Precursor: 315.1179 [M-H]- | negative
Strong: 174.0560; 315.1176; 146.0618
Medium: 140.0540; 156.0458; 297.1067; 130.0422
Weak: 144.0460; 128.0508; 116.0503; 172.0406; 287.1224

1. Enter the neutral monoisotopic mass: 316.1245
2. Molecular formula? C17H20N2O2S
3. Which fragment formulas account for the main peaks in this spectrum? 297.1067 C17H17N2OS-, 174.0560 C10H8NO2-, 156.0458 C10H6NO-, 146.0618 C9H8NO-, 140.0540 C7H10NS-
4. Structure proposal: CC(C)Cc1ncc(C(=O)NC2c3ccccc3CC2O)s1
5. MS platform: Bruker timsTOF Pro 2
6. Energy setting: 20/40/60 eV combined
7. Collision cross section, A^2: 182.5
